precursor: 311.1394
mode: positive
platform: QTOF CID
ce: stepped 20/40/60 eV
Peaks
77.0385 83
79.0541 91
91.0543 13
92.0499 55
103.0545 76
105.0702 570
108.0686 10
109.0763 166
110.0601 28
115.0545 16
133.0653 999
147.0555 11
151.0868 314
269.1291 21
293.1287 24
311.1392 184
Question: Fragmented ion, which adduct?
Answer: [M+H]+
Question: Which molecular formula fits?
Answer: C18H18N2O3
Question: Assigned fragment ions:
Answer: 151.0868 C8H11N2O+; 133.0653 C9H9O+; 109.0763 C6H9N2+; 105.0702 C8H9+; 79.0541 C6H7+
Question: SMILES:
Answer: CC(=O)Nc1cccc(NC(=O)C2CCOc3ccccc32)c1
Question: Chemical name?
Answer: N-(3-acetamidophenyl)-3,4-dihydro-2H-1-benzopyran-4-carboxamide
